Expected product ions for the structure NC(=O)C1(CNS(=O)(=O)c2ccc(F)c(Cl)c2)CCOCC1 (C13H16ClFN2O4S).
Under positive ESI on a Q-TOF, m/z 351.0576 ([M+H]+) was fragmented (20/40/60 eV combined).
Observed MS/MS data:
strong (>30%): 97.0652 [C6H9O+] 128.9902 [C6H3ClF+] 156.9970 192.9525 [C6H3ClFO2S+] 276.0268 [C11H12ClFNO2S+]
medium (5-30%): 108.9840 [C6H2Cl+] 306.0376 [C12H14ClFNO3S+] 334.0330 [C13H14ClFNO4S+]
Ion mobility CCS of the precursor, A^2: 177.6
